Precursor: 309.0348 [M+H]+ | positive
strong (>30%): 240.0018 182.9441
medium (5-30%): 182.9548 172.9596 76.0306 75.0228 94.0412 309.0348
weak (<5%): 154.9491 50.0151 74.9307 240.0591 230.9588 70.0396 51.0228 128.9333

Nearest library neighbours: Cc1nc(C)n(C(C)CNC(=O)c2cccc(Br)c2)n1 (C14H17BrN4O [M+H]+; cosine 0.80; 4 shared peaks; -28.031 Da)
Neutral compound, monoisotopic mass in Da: 308.0273
Provide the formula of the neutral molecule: C12H13BrN4O
Q: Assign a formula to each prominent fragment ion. 240.0018 C10H11BrNO+; 182.9441 C7H4BrO+; 154.9491 C6H4Br+; 76.0306 C6H4+; 75.0228 C6H3+
In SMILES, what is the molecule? CC(CNC(=O)c1cccc(Br)c1)n1cncn1
Best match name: 3-Bromo-N-(2-[1,2,4]triazol-1-yl-propyl)-benzamide
Instrument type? Orbitrap ID-X, MSn scans merged into one pseudo-MS2
Which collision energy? NCE 15/20/40/60 merged
